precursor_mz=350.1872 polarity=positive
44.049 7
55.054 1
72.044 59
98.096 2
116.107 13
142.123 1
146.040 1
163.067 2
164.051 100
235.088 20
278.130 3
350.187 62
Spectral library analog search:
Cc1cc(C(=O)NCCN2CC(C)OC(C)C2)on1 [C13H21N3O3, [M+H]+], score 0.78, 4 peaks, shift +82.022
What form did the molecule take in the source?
[M+H]+
What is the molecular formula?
C18H24FN3O3
Elemental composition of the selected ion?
C18H25FN3O3+
2D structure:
CC1(C)CN(CCNC(=O)C2CC(=O)Nc3cc(F)ccc32)CCO1
Instrument:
Orbitrap ID-X
Collision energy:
merged NCE 20/45/60
